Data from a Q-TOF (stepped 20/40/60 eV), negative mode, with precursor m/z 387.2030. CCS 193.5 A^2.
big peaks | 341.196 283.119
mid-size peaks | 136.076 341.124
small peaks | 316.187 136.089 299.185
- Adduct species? [M+HCOO]-
- Monoisotopic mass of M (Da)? 342.2056
- Best-matching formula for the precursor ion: C20H27N4O4-
- For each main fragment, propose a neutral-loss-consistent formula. 341.196 C19H25N4O2-; 283.119 C15H15N4O2-; 136.089 C7H10N3-; 136.076 C8H10NO-
- Ion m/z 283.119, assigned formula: C15H15N4O2-
- Which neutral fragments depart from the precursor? CH2O2 (formic acid from the adduct) to 341.196
- Which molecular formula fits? C19H26N4O2
- Total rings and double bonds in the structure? 9
- Substructure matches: urea, benzene ring, pyrazole
- Proposed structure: CCCOc1cc(C)ccc1CNC(=O)NC1CCc2[nH]ncc2C1
